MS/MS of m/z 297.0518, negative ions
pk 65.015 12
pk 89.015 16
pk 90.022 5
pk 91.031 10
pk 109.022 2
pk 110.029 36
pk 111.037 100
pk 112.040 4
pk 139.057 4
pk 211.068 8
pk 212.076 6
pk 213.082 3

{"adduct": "[M-H]-", "formula": "C13H12F2N2O2S", "rdbe": "8", "smiles": "Cc1cc(S(=O)(=O)Nc2ccncc2F)cc(C)c1F", "instrument": "Bruker timsTOF Pro 2", "collision_energy": "60 eV", "ccs": "164.0"}
